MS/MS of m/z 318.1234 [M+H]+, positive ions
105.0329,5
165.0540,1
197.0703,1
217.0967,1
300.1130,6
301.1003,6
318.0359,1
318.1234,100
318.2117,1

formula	C19H15N3O2
fragments	300.1130 C19H14N3O+; 105.0329 C7H5O+
neutral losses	H2O (water) to 300.1130
smiles	O=C(Nc1ccc(NC(=O)c2cccnc2)cc1)c1ccccc1
instrument	Orbitrap ID-X
collision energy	NCE 20%
